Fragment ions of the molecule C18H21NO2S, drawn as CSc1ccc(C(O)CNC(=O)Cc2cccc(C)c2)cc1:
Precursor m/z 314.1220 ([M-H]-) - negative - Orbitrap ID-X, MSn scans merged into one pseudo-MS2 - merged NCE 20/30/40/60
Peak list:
big peaks, 30-100% | 41.9981 84.0089 137.0064 165.0252 190.0864 208.0428
mid-size peaks, 5-30% | 105.0707
